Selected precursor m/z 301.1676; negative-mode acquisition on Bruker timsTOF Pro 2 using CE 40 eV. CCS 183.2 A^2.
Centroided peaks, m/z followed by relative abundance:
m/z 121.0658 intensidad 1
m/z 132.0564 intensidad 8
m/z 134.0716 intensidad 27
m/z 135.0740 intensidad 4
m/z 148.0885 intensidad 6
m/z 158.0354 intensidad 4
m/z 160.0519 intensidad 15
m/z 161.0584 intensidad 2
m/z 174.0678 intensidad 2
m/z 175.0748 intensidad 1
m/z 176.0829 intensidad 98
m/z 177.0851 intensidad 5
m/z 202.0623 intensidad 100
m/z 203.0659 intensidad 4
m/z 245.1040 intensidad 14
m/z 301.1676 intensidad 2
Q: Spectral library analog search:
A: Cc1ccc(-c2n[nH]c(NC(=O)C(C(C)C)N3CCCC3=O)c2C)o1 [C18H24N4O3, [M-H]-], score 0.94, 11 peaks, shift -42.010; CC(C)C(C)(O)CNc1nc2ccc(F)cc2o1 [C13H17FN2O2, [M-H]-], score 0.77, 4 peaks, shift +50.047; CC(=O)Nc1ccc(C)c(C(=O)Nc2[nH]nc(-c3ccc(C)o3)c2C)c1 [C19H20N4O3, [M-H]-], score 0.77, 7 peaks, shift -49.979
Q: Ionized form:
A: [M-H]-
Q: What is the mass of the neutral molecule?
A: 302.1743
Q: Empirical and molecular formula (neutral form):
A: C16H22N4O2
Q: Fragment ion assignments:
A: 202.0623 C10H8N3O2-; 176.0829 C9H10N3O-; 134.0716 C7H8N3-
Q: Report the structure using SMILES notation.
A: Cc1ccc(-c2n[nH]c(NC(=O)CN3CC(C)(C)C3)c2C)o1
